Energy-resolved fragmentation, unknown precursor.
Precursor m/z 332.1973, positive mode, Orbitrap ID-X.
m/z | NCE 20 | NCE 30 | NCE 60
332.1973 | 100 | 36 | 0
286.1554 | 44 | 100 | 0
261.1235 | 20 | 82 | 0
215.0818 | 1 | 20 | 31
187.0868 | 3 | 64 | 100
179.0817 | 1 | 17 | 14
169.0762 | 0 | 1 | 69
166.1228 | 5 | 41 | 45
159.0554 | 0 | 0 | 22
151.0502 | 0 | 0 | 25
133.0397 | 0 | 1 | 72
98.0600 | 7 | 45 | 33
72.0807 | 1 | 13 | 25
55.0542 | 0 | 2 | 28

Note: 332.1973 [C18H26N3O3+] is the top peak at low CE, replaced by 187.0868 [C11H11N2O+] once the energy is high.
Which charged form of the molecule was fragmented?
[M+H]+
Which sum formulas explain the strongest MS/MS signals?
286.1554 C16H20N3O2+; 261.1235 C14H17N2O3+; 215.0818 C12H11N2O2+; 187.0868 C11H11N2O+; 179.0817 C9H11N2O2+; 169.0762 C11H9N2+; 166.1228 C10H16NO+; 159.0554 C9H7N2O+
Formula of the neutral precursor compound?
C18H25N3O3
Deduced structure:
CCOC(=O)c1cccnc1N1CCC(C(=O)N2CCCC2)CC1
